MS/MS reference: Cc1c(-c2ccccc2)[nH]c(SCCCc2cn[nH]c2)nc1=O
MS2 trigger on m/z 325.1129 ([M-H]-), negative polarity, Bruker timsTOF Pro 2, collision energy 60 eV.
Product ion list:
mass/charge: 217.042 215.029 185.072 183.057 155.065 142.066 141.048 140.050
Rel. Int.: 10 27 100 94 6 8 5 48
ion: - [C11H7N2OS-] [C11H9N2O-] [C11H7N2O-] [C7H11N2S-] - [C6H9N2S-] -
